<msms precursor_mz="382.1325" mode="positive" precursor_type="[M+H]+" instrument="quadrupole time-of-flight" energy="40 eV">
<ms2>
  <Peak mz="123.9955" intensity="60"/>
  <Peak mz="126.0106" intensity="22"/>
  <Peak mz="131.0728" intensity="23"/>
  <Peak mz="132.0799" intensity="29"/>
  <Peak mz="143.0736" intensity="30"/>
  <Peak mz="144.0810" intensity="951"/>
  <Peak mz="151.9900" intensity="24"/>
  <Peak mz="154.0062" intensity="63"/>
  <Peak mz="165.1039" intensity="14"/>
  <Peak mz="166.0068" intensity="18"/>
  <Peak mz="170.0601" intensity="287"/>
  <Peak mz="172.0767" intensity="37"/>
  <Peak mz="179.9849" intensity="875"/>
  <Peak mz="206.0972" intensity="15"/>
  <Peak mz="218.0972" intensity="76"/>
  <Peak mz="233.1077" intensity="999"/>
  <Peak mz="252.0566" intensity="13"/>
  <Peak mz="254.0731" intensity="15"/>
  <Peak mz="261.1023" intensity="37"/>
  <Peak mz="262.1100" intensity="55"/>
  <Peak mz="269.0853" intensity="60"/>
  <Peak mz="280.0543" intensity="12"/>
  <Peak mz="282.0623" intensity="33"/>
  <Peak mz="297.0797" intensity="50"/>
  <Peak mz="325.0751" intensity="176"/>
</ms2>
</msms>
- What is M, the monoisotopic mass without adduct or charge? 381.1244
- Precursor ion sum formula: C21H21ClN3O2+
- Interpreted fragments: 325.0751 C18H14ClN2O2+, 233.1077 C16H13N2+, 179.9849 C8H3ClNO2+, 170.0601 C11H8NO+, 144.0810 C10H10N+
- m/z 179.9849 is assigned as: C8H3ClNO2+
- Neutral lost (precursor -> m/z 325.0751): C3H7N
- Formula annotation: C21H20ClN3O2
- How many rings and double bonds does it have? 13
- Can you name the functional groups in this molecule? amide; benzene ring; indole; aryl chloride
- Please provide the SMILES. Cn1cc(CC(=O)Nc2ccc(Cl)c(C(=O)NC3CC3)c2)c2ccccc21
